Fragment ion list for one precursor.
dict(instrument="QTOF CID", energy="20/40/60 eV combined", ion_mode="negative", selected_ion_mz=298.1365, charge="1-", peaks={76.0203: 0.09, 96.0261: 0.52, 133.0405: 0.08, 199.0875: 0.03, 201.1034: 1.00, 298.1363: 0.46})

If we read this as [M-H]-, the neutral should be 298.1365 + 1.0073 = 299.1438 Da.
The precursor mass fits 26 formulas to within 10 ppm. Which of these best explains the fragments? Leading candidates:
C17H18FN3O +1.3 ppm, 100%
C14H19F2N3O2 -2.5 ppm, 98%
C7H16F3N9O +2.6 ppm, 95%
C12H18F5N3 +5.6 ppm, 90%
C14H22FN3OS -10.0 ppm, 98%
No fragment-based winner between C17H18FN3O and C14H19F2N3O2; C17H18FN3O is assigned (+1.3 ppm, RDBE 10).
Working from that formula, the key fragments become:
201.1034 C12H13N2O-, loss of C5H4FN
133.0405 C7H5N2O-, loss of C10H12FN
96.0261 C5H3FN-, loss of C12H14N2O
Possible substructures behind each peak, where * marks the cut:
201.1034 *C(=O)Nc1cccc(NC2CCCC2)c1
133.0405 *Nc1cccc(NC(*)=O)c1
96.0261 *c1ccncc1F
Best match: N-[3-(cyclopentylamino)phenyl]-3-fluoropyridine-4-carboxamide (C17H18FN3O), SMILES O=C(Nc1cccc(NC2CCCC2)c1)c1ccncc1F
